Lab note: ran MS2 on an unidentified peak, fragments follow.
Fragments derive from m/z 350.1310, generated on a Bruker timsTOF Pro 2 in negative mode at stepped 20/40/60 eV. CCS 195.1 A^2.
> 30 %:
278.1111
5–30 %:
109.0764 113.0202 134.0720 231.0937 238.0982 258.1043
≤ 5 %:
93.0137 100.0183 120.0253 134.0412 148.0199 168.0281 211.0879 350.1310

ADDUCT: [M-H]-
FORMULA: C17H19F2N3O3
SMILES: CC(C)c1cc(C(=O)N(CCC(=O)O)Cc2cccc(F)c2F)n[nH]1
